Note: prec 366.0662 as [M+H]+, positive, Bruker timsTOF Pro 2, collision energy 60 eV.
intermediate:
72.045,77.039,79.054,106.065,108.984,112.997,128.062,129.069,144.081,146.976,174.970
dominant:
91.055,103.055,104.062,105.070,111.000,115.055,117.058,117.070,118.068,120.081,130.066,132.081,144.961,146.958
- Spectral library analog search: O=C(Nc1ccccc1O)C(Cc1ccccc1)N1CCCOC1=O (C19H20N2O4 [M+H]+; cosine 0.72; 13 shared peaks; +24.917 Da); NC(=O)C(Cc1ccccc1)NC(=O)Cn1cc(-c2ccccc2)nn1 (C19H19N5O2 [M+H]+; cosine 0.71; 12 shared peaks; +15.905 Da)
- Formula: C18H17Cl2NO3
- Any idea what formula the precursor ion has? C18H18Cl2NO3+
- Which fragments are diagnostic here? 91.055 = benzyl/tropylium
- Molecular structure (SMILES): O=C(COc1cc(Cl)ccc1Cl)N1CCOC(c2ccccc2)C1
- Proposed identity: 2-(2,5-dichlorophenoxy)-1-(2-phenylmorpholin-4-yl)ethan-1-one
